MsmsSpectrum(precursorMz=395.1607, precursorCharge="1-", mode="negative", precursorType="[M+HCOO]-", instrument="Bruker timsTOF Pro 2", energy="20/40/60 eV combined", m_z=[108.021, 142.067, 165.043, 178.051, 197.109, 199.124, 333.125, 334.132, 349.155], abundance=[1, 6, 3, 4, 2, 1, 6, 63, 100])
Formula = C21H22N2O3
Fragments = 349.155 C21H21N2O3-, 334.132 C20H18N2O3-, 333.125 C20H17N2O3-, 178.051 C9H8NO3-, 142.067 C10H8N-
Rdbe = 12
Groups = amide, phenol, methoxy, benzene ring, indole, piperidine
Smiles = COc1ccc(O)cc1C(=O)N1CCC(c2c[nH]c3ccccc23)CC1
